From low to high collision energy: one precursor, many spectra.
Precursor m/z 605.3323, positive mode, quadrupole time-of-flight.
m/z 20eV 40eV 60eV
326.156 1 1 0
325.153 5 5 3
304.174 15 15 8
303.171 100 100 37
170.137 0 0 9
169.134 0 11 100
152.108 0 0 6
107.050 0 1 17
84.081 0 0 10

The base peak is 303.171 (C17H23N2O3+) when the collision energy is low and 169.134 (C9H17N2O+) when it is high.
Question: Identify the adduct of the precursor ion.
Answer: [2M+H]+
Question: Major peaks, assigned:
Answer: 303.171 C17H23N2O3+, 169.134 C9H17N2O+, 107.050 C7H7O+
Question: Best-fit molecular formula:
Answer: C17H22N2O3
Question: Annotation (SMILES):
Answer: O=C(Cc1ccc(O)cc1)N1CCC(N2CCCC2=O)CC1
Question: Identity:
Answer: 1-{1-[2-(4-hydroxyphenyl)acetyl]piperidin-4-yl}pyrrolidin-2-one
